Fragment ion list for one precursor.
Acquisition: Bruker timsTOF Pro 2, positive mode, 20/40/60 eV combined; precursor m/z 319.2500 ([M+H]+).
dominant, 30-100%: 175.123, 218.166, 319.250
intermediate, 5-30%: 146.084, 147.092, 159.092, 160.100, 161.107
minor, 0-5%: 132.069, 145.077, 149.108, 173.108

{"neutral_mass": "318.2420", "formula": "C18H30N4O", "rdbe": "6", "groups": "amide, tertiary amine, piperidine, pyrimidine", "smiles": "Cc1cc(C)nc(C2CCN(C(C)C(=O)NCC(C)C)CC2)n1"}
